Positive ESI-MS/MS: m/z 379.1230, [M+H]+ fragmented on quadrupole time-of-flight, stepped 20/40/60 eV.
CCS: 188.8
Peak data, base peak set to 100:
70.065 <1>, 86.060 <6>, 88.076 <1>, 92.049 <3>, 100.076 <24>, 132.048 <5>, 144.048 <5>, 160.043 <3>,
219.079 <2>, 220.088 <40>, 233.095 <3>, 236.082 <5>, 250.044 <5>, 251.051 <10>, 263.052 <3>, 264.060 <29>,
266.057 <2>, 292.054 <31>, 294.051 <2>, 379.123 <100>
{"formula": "C20H18N4O2S", "smiles": "O=C(CSc1nc2ccccc2c2nc3ccccc3n12)N1CCOCC1"}
